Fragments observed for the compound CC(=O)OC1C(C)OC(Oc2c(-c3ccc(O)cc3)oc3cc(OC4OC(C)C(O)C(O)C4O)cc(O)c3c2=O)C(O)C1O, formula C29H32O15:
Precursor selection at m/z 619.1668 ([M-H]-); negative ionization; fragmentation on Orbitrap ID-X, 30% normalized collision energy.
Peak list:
-----
283.0232,11 [C15H7O6-];
285.0391,100 [C15H9O6-];
430.0896,29 [C21H18O10-];
431.0970,44 [C21H19O10-]
-----
